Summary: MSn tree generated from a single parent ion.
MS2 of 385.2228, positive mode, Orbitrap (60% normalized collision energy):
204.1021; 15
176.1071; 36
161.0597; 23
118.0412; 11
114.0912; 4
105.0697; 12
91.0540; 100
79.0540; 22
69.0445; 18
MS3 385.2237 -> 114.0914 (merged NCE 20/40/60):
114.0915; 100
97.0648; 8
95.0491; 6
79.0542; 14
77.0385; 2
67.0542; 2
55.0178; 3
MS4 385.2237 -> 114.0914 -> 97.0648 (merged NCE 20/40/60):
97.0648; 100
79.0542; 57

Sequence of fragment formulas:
C21H29N4O3+ -(C15H17N3O2)-> C6H12NO+ -(H3N)-> C6H9O+
- By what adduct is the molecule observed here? [M+H]+
- Write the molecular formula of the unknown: C21H28N4O3
- In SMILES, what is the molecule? O=C(c1ccc(CNC2CC(Cn3cccn3)CC2O)cc1)N1CCOCC1
